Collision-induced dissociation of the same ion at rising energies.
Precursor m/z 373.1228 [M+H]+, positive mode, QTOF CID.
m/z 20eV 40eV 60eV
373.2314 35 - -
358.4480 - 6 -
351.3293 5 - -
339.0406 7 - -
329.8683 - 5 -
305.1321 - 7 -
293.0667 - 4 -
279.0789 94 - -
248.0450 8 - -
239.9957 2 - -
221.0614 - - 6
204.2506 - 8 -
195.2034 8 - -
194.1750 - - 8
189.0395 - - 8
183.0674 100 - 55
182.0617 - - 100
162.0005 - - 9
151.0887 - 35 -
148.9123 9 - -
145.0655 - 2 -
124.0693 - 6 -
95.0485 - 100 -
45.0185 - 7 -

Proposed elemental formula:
C19H20N2O4S
SMILES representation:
CC(NCc1cccnc1Oc1cccc(S(C)(=O)=O)c1)c1ccoc1
